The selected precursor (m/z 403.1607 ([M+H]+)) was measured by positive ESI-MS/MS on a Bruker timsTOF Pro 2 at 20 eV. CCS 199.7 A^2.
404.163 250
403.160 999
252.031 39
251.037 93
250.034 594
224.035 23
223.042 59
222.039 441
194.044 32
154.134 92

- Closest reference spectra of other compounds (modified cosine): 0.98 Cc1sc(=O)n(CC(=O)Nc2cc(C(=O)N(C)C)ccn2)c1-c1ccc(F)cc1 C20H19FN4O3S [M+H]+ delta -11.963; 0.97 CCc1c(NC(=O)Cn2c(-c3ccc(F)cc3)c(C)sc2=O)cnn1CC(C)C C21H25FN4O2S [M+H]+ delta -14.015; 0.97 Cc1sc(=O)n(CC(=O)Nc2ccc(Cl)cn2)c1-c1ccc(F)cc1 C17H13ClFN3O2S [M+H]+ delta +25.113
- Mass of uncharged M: 402.1526
- What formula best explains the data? C20H23FN4O2S
- Give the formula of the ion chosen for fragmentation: C20H24FN4O2S+
- What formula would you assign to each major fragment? 250.034 C12H9FNO2S+, 222.039 C11H9FNOS+, 194.044 C10H9FNS+, 154.134 C8H16N3+
- Sum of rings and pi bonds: 11
- What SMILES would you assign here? CCC(C)n1nc(NC(=O)Cn2c(-c3ccc(F)cc3)c(C)sc2=O)cc1C
